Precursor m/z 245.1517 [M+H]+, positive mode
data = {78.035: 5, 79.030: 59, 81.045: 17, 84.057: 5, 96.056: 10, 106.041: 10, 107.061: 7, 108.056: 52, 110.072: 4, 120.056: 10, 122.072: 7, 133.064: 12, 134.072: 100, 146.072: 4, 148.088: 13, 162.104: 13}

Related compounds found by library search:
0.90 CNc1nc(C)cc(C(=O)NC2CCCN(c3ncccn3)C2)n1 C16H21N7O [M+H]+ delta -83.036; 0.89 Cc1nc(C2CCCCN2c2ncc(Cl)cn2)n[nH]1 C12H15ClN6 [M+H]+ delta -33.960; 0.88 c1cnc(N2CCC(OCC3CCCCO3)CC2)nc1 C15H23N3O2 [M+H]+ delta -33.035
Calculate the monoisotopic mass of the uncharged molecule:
244.1436
Which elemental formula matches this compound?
C12H16N6
Putative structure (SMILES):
Cc1nc(C2CCCCN2c2ncccn2)n[nH]1
MS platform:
Bruker timsTOF Pro 2
Which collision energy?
60 eV
CCS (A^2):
152.4
